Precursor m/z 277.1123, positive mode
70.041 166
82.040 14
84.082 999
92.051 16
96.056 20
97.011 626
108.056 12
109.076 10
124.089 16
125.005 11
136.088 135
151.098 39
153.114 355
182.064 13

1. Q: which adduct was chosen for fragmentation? [M+H]+
2. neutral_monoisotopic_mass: 276.1045
3. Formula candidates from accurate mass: C13H16N4OS (+2.0 ppm), C18H13FN2 (-4.5 ppm), C7H19Cl2FN6 (+6.5 ppm); 24 CHNOPSFCl formulas within 10 ppm
4. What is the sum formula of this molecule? C13H16N4OS
5. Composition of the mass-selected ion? C13H17N4OS+
6. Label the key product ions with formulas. 153.114 C7H13N4+, 97.011 C5H5S+, 84.082 C5H10N+
7. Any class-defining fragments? 84.082 = tetrahydropyridinium (piperidine type)
8. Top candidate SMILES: O=C(Cc1cccs1)N1CCCCC1c1nc[nH]n1
9. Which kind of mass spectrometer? Bruker timsTOF Pro 2
10. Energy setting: 40 eV
11. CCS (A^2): 159.6
